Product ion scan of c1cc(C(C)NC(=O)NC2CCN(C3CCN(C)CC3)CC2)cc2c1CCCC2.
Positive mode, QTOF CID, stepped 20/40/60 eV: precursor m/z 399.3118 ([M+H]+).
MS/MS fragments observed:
70.066 106 C4H8N+
96.081 28 C6H10N+
98.097 999 C6H12N+
117.070 58 C9H9+
124.113 20 C8H14N+
131.086 24 C10H11+
159.117 155 C12H15+
198.197 61 C11H24N3+
224.176 327 C12H22N3O+
399.313 992 C24H39N4O+
